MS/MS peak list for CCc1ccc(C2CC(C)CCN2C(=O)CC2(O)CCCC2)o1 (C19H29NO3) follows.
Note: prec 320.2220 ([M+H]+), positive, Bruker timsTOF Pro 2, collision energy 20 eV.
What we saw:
strong (>30%): 177.128 [C12H17O+]
medium (5-30%): 98.097 [C6H12N+] 109.065 [C7H9O+] 126.092 [C7H12NO+] 206.155 [C13H20NO+] 224.165 [C13H22NO2+] 302.212 [C19H28NO2+]
weak (<5%): 320.224 [C19H30NO3+]
